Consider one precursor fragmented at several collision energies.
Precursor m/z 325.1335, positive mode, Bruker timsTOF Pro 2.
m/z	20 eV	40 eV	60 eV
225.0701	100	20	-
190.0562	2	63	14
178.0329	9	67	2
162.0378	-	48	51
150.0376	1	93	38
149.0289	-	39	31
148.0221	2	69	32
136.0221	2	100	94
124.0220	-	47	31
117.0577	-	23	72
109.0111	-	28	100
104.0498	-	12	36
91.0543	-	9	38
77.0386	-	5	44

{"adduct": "[M+H]+", "fragments": "225.0701 C10H13N2O2S+; 178.0329 C9H8NOS+; 162.0378 C9H8NS+; 150.0376 C8H8NS+; 148.0221 C8H6NS+; 136.0221 C7H6NS+; 124.0220 C6H6NS+; 117.0577 C8H7N+", "formula": "C14H20N4O3S", "smiles": "NS(=O)(=O)c1ccccc1N1CCN(C(=O)NC2CC2)CC1"}
